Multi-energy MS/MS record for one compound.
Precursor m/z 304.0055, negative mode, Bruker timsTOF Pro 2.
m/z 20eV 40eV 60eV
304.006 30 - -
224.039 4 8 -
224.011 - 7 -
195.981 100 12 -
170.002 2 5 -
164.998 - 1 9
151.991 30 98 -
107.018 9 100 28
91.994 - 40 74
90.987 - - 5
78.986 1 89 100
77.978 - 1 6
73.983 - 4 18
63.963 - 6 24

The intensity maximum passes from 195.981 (C8H3ClNO3-) at low energy to 78.986 (CH3O2S-) at high energy.
Question: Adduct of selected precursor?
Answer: [M-H]-
Question: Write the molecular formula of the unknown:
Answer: C11H12ClNO5S
Question: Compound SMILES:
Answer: CC(C(=O)Nc1cc(Cl)cc(C(=O)O)c1)S(C)(=O)=O
Question: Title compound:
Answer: 3-chloro-5-(2-methanesulfonylpropanamido)benzoic acid
